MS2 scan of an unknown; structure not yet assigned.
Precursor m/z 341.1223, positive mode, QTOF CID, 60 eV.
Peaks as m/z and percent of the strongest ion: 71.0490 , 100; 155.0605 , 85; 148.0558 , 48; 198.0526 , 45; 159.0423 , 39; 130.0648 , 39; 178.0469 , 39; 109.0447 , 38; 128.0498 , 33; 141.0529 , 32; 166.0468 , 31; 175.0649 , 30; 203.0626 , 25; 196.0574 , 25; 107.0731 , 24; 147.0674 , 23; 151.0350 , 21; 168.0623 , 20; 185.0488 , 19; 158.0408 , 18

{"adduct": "[M+H]+", "formula": "C15H15F3N4O2", "smiles": "Cc1ccc(C(F)(F)F)cc1NC(=O)c1cn(C2CCOC2)nn1"}
